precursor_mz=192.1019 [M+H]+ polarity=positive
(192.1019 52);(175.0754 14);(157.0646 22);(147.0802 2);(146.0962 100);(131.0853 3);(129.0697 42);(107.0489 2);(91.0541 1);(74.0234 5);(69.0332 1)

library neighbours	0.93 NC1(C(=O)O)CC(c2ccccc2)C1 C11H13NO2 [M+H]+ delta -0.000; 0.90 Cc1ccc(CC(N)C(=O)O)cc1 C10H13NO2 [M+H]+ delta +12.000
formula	C11H13NO2
rdbe	6
groups	carboxylic acid; secondary amine; benzene ring; pyrrolidine
smiles	O=C(O)C1CCC(c2ccccc2)N1
name	(2R,5R)-5-Phenylpyrrolidine-2-carboxylic acid
instrument	Orbitrap ID-X
collision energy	NCE 20
